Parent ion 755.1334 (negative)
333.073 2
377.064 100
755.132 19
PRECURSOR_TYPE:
[2M-H]-
Q: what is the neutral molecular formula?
C17H18N2O4S2
MS2 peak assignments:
377.064 C17H17N2O4S2-
Instrument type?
Bruker timsTOF Pro 2
Energy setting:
20 eV
CCS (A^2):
259.5
